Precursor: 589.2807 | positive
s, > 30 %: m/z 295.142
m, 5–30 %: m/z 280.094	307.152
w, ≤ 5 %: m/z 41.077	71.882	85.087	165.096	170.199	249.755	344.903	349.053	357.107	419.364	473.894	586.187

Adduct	[2M+H]+
Formula	C18H18N2O2
Smiles	O=C1NCCC1Nc1cccc(-c2ccc3c(c2)CCO3)c1
Name	3-{[3-(2,3-dihydro-1-benzofuran-5-yl)phenyl]amino}pyrrolidin-2-one
Instrument	Bruker timsTOF Pro 2
Collision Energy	20 eV
Ccs	236.5
